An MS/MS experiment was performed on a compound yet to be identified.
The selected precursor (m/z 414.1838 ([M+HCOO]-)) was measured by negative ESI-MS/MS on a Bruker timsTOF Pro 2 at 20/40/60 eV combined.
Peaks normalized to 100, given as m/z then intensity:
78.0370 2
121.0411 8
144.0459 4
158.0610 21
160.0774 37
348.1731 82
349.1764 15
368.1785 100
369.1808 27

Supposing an [M+HCOO]- ion, M works out to 414.1838 - 44.9982 = 369.1856 Da.
There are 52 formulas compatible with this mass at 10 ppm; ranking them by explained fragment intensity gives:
C21H24FN3O2 +0.9 ppm, 100%
C19H23F4N3 +7.5 ppm, 100%
C17H20FN9 +8.2 ppm, 100%
Coverage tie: C21H24FN3O2 and C19H23F4N3. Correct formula C21H24FN3O2, mass error +0.9 ppm, RDBE 11.
Candidate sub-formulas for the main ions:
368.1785 C21H23FN3O2-, loss of formic acid from the adduct (CH2O2)
158.0610 C10H8NO-, loss of C12H17FN2O3
144.0459 C9H6NO-, loss of C13H19FN2O3
121.0411 C6H5N2O-, loss of C16H20FNO3
Bond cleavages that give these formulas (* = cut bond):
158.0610 *NC(=O)C(C)Cc1ccccc1*
121.0411 *N(*)C(=O)c1ccncc1
This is 3-(2-fluorophenyl)-2-methyl-N-[1-(pyridine-4-carbonyl)piperidin-4-yl]propanamide (C21H24FN3O2): c1cc(C(=O)N2CCC(NC(=O)C(C)Cc3ccccc3F)CC2)ccn1
Alternative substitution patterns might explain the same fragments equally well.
